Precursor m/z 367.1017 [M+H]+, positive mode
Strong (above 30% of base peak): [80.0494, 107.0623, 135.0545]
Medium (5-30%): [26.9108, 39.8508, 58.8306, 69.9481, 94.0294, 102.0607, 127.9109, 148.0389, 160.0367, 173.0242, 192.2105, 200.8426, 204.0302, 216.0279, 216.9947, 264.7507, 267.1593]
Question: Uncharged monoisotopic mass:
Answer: 366.0940
Question: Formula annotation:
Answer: C16H13F3N4O3
Question: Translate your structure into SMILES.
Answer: Cc1ncc(C(=O)Nc2cc(C(F)(F)F)cc3c2OCC(=O)N3)c(C)n1
Question: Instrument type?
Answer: Bruker timsTOF Pro 2
Question: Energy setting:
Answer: 60 eV
Question: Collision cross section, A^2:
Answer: 208.7
